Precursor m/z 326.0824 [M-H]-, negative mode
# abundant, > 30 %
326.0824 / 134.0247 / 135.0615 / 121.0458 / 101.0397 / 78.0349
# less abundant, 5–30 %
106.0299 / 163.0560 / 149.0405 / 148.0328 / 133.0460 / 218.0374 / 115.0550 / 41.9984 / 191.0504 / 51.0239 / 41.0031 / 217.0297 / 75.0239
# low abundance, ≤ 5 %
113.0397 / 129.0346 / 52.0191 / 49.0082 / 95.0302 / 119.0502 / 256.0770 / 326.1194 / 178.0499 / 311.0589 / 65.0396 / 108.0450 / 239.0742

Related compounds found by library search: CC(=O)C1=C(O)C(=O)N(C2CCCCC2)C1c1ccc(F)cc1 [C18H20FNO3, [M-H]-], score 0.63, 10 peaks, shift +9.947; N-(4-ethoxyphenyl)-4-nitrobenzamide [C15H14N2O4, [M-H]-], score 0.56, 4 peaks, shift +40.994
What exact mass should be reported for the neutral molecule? 327.0907
Formulas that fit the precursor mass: C10H19Cl2F4N3 (+1.4 ppm), C11H19F2N3O2S2 (+3.1 ppm), C18H14FNO4 (-3.1 ppm), C16H22ClNS2 (+4.5 ppm); 33 CHNOPSFCl formulas within 5 ppm
Elemental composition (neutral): C18H14FNO4
Fragment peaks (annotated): 135.0615 C9H8F-; 134.0247 C7H4NO2-; 121.0458 C8H6F-
The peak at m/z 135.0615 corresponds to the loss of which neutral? C9H5NO4
Groups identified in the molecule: lactam; ketone; phenol; benzene ring; aryl fluoride
Best-matching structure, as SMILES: CC(=O)C1=C(O)C(=O)N(c2ccc(O)cc2)C1c1cccc(F)c1
Which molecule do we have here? 4-acetyl-5-(3-fluorophenyl)-3-hydroxy-1-(4-hydroxyphenyl)-1,5-dihydro-2H-pyrrol-2-one
Instrument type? Orbitrap ID-X, MSn scans merged into one pseudo-MS2
Which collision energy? stepped or merged NCE 20/40/45/60
